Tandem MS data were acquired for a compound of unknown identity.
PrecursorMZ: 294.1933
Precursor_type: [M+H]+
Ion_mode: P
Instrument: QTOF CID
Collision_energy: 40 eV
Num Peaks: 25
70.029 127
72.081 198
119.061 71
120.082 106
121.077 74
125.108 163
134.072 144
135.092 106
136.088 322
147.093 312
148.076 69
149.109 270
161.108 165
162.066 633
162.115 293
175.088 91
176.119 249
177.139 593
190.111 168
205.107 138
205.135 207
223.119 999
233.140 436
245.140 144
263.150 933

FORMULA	C14H23N5O2
SMILES	CC1CN(c2ccc(C(=O)NCCO)nn2)CC(C)N1C
